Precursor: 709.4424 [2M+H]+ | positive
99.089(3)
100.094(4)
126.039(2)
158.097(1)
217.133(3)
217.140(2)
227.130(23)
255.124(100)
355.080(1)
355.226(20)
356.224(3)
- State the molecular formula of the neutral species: C19H26N6O
- What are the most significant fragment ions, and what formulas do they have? 355.226 C19H27N6O+, 255.124 C14H15N4O+, 227.130 C13H15N4+
- Please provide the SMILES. CN1CCN(Cc2ccc(C(=O)Nc3nnc(C4CC4)n3C)cc2)CC1
- Instrument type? Bruker timsTOF Pro 2
- CE: 60 eV
- Collision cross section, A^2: 260.5
